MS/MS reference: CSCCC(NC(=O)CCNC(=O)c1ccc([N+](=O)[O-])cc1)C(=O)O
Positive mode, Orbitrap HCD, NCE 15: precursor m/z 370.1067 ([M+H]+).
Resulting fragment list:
56.049 60 C3H6N+
104.052 796 C4H10NS+
133.031 51 C5H9O2S+
150.058 999 C5H12NO2S+
219.104 42
221.055 396 C10H9N2O4+
324.100 37 C14H18N3O4S+
370.106 134 C15H20N3O6S+
